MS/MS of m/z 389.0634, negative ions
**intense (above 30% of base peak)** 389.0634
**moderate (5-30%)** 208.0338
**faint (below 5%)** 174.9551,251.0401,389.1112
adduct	[M-H]-
neutral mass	390.0717
candidate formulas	C20H17Cl2FN2O (+1.2 ppm), C13H21F2O7PS (-1.8 ppm), C18H16ClFN4OS (-2.7 ppm); 106 CHNOPSFCl formulas within 5 ppm
formula	C18H16ClFN4OS
smiles	Cc1nc(Nc2ccc(F)cn2)sc1C(=O)NCCc1ccc(Cl)cc1
instrument	Orbitrap ID-X
collision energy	NCE 20
